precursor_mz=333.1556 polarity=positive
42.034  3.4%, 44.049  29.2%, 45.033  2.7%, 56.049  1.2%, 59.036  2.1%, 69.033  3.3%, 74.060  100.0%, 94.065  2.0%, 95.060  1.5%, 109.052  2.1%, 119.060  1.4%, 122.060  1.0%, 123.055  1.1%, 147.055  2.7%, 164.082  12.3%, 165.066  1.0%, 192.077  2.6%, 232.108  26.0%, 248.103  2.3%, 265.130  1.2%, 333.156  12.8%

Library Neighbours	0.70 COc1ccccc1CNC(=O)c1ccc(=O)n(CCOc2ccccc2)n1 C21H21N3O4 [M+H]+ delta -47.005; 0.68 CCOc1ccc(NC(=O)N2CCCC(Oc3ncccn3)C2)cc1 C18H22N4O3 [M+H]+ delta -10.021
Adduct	[M+H]+
Formula	C16H20N4O4
Fragments	232.108 C12H14N3O2+; 164.082 C8H10N3O+; 74.060 C3H8NO+; 69.033 C4H5O+; 44.049 C2H6N+; 42.034 C2H4N+
Smiles	COCC(N)C(=O)Nc1ccc(OCc2noc(C3CC3)n2)cc1
Instrument	Orbitrap ID-X
Collision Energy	merged NCE 15/20/30/60
